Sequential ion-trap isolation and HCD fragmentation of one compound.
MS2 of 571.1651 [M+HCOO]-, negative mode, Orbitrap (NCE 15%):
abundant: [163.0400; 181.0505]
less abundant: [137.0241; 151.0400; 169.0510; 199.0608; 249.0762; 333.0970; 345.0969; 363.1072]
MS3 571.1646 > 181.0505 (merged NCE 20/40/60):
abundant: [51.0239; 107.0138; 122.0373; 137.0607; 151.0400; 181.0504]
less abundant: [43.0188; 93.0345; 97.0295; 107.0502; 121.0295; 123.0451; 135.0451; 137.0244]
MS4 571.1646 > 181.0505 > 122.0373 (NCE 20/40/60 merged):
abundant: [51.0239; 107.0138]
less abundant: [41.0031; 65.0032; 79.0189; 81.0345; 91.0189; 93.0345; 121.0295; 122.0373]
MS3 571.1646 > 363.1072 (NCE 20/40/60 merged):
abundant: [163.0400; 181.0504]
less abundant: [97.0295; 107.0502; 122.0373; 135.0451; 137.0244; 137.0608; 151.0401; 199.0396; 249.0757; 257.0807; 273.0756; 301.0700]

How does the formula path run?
C25H31O15- -(C16H22O11)-> C9H9O4- -(C2H3O2)-> C7H6O2-
C25H31O15- -(C7H12O7)-> C18H19O8-
Question: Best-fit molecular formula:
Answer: C24H30O13
Question: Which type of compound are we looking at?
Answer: Tannins / Hydrolyzable tannins
Question: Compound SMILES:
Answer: COc1ccc(C(=O)OC2C3C=COC(OC4OC(CO)C(O)C(O)C4O)C3C3(CO)OC23)cc1OC
Question: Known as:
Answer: 6-O-Veratroylcatalpol
